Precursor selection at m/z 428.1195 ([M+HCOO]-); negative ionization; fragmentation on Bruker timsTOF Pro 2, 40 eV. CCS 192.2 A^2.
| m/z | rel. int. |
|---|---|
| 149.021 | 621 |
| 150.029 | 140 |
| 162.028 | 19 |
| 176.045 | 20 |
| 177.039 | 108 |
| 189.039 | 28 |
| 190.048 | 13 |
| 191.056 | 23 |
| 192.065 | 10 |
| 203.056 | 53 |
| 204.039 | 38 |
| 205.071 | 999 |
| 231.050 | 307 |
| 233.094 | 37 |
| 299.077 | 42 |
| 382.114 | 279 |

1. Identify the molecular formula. C16H16F3N5O3
2. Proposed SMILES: O=C(CN1CCn2c(nnc2C(F)(F)F)C1)NCc1ccc2c(c1)OCO2
